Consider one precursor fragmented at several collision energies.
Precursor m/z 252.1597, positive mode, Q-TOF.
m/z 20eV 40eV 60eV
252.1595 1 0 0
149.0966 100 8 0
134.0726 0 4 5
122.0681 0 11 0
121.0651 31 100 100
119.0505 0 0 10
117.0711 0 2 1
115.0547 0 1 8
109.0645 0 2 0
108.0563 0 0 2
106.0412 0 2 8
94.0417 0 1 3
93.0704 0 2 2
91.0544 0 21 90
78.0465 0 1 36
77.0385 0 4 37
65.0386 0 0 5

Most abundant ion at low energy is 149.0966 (C10H13O+); at high energy it is 121.0651 (C8H9O+).
{"adduct": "[M+H]+", "fragments": "149.0966 C10H13O+, 121.0651 C8H9O+, 91.0544 C7H7+, 78.0465 C6H6+, 77.0385 C6H5+", "formula": "C14H21NO3", "smiles": "CCN(CC(=O)O)C(C)Cc1ccc(OC)cc1", "name": "2-{ethyl[1-(4-methoxyphenyl)propan-2-yl]amino}acetic acid"}
